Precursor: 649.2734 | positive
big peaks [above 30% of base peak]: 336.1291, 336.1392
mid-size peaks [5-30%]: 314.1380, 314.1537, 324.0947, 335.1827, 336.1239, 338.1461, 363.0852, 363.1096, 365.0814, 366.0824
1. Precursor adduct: [2M+Na]+
2. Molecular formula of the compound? C17H19N3O3
3. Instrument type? Bruker timsTOF Pro 2
4. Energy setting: 40 eV
5. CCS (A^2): 245.9
